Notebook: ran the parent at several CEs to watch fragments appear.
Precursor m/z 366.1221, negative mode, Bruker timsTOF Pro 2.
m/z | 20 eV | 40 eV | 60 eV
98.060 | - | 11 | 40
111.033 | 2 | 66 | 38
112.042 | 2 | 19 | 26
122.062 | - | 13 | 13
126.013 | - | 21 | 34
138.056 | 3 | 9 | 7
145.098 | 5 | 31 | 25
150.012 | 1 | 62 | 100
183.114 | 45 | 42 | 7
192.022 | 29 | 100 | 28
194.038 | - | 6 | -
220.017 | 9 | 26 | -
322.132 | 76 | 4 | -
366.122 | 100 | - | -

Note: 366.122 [C17H21ClN3O4-] is the top peak at low CE, replaced by 150.012 [C8H5ClN-] once the energy is high.
Identify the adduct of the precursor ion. [M-H]-
Top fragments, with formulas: 322.132 C16H21ClN3O2-; 220.017 C11H7ClNO2-; 192.022 C10H7ClNO-; 183.114 C9H15N2O2-; 150.012 C8H5ClN-; 145.098 C6H13N2O2-; 126.013 C6H5ClN-; 122.062 C7H8NO-
Neutral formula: C17H22ClN3O4
Report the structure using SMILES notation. c1cc(N2CC(C(=O)N(CCN(C)C)CC(=O)O)CC2=O)ccc1Cl
Library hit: 2-{1-[1-(4-chlorophenyl)-5-oxopyrrolidin-3-yl]-N-[2-(dimethylamino)ethyl]formamido}acetic acid
